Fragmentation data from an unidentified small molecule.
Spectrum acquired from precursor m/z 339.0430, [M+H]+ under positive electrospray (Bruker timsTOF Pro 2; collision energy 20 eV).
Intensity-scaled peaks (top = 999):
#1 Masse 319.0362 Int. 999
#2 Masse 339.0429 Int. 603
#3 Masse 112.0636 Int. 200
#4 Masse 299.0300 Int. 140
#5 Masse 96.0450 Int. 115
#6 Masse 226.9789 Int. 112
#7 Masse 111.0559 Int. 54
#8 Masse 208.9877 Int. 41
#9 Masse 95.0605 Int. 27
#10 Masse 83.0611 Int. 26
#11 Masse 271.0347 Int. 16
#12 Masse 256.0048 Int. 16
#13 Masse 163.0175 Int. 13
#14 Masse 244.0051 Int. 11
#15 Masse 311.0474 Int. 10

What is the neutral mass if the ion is [M+H]+? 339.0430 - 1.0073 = 338.0357 Da.
Of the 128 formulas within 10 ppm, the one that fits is C12H10F4N2O3S (+2.7 ppm, RDBE 7).
Breaking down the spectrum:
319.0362 C12H10F3N2O3S+, loss of hydrogen fluoride (FH)
299.0300 C12H9F2N2O3S+, loss of F2H2
226.9789 C7H3F4O2S+, loss of C5H8N2O
208.9877 C7H4F3O2S+, loss of C5H7FN2O
112.0636 C5H8N2O+, loss of C7H3F4O2S
Annotated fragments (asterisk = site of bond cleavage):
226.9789 *S(=O)(=O)c1cc(C(F)(F)F)ccc1F
112.0636 *NCCc1cnoc1
Annotated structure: 2-fluoro-N-[2-(1,2-oxazol-4-yl)ethyl]-5-(trifluoromethyl)benzene-1-sulfonamide (C12H10F4N2O3S), O=S(=O)(NCCc1cnoc1)c1cc(C(F)(F)F)ccc1F
